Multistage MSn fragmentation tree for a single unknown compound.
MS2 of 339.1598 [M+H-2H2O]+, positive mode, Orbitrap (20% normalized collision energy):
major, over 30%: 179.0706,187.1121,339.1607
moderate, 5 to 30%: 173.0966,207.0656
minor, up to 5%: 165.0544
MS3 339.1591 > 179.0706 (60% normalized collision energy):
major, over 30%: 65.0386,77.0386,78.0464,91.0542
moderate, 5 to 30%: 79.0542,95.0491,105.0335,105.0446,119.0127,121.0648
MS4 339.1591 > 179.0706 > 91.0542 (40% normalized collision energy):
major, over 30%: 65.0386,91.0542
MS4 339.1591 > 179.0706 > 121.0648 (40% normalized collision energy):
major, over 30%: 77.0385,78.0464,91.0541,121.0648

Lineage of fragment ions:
C21H23O4+ -(C11H12O)-> C10H11O3+ -(C3H4O3)-> C7H7+
C21H23O4+ -(C11H12O)-> C10H11O3+ -(C2H2O2)-> C8H9O+
Formula: C21H26O6
Class: Stilbenes
Smiles: COc1cc(CCc2ccc(OCC(O)C(C)(C)O)cc2)cc2c1OCO2
